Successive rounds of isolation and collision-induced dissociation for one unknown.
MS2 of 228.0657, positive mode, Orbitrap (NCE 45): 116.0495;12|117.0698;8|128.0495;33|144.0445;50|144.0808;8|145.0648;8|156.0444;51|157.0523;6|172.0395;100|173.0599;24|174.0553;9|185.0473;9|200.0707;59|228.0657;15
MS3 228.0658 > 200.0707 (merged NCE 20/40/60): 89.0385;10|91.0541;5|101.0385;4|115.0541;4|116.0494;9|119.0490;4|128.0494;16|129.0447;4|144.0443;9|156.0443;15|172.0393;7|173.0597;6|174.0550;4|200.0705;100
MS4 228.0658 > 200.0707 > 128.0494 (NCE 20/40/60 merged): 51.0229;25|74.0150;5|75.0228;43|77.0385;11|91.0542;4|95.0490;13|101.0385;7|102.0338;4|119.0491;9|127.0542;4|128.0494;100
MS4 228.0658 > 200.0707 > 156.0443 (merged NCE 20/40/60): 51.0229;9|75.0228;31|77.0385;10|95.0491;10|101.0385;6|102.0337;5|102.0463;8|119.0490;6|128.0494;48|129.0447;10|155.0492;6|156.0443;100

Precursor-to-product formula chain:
C13H10NO3+ -(CO)-> C12H10NO2+ -(C3H4O2)-> C9H6N+
C13H10NO3+ -(CO)-> C12H10NO2+ -(C2H4O)-> C10H6NO+
{"adduct": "[M+H-H2O]+", "formula": "C13H11NO4", "smiles": "O=C(O)c1c[nH]cc1-c1ccc2c(c1)OCCO2"}
